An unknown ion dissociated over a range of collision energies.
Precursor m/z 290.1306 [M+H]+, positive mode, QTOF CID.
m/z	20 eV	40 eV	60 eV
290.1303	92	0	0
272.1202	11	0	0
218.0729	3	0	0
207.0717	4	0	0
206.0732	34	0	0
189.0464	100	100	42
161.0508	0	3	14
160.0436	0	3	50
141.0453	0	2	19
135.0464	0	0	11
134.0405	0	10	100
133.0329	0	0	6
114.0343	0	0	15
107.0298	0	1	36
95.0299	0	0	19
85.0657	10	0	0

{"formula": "C15H16FN3O2", "smiles": "O=C(NCC1CCCO1)c1ccn(-c2ccc(F)cc2)n1"}
